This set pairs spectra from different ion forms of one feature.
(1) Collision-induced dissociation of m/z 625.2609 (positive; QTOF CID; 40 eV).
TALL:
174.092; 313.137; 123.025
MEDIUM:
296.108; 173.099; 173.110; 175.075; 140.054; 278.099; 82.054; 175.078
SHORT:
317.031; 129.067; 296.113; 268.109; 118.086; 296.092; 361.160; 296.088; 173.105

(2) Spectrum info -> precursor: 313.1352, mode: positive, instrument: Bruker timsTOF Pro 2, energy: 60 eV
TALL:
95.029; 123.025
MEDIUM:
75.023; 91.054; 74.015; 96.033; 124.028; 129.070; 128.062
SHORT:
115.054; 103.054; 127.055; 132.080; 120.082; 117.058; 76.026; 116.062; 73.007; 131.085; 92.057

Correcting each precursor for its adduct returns 312.1268 from 625.2609 as [2M+H]+; 312.1279 from 313.1352 as [M+H]+.
Q: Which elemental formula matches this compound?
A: C18H17FN2O2
Q: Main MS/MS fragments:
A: from the [M+H]+ precursor, 123.025 C7H4FO+, 95.029 C6H4F+, 91.054 C7H7+, 75.023 C6H3+, 74.015 C6H2+
Q: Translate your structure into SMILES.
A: O=C1CCC(NC(=O)c2ccccc2F)C(c2ccccc2)N1
